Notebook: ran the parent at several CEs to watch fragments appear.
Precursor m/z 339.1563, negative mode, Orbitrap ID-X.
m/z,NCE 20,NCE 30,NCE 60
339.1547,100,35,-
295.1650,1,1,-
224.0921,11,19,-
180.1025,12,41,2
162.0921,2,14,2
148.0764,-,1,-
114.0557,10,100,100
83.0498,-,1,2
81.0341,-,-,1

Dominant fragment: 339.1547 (C16H23N2O6-) at low energy, 114.0557 (C5H8NO2-) at high energy.
Which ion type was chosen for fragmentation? [M-H]-. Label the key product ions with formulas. 224.0921 C11H14NO4-; 180.1025 C10H14NO2-; 162.0921 C10H12NO-; 114.0557 C5H8NO2-. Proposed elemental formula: C16H24N2O6. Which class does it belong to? Amino acids, peptides, and analogues. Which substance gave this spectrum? Miridesap. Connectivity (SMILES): O=C(O)C1CCCN1C(=O)CCCCC(=O)N1CCCC1C(=O)O.
